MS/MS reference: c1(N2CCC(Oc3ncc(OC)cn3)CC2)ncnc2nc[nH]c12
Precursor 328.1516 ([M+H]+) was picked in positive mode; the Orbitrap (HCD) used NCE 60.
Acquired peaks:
high: 148.0617 [C6H6N5+], 174.0776 [C8H8N5+] | mid: 202.1089 [C10H12N5+], 127.0501 [C5H7N2O2+] | low: 67.0541 [C5H7+], 136.0618 [C5H6N5+], 55.0541 [C4H7+], 119.0352 [C5H3N4+], 121.0508 [C5H5N4+], 185.0822 [C10H9N4+]
